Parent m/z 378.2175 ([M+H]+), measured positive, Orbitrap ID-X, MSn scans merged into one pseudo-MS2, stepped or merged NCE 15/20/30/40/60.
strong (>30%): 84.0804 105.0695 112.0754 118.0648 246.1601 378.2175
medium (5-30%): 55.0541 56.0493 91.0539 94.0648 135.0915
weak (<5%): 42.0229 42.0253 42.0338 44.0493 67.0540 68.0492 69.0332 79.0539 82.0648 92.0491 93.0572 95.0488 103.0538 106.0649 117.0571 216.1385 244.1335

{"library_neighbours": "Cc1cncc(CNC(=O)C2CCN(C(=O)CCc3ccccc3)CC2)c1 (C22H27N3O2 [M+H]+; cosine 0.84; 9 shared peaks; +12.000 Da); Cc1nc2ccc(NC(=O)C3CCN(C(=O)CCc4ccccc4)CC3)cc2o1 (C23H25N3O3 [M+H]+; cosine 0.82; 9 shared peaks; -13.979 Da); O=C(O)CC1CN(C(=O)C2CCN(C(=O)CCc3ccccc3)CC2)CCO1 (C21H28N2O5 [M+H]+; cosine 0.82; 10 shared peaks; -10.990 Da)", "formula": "C23H27N3O2", "groups": "amide, benzene ring, pyridine, piperidine", "smiles": "C1(c2cccnc2)CC1NC(=O)C1CCN(C(=O)CCc2ccccc2)CC1"}
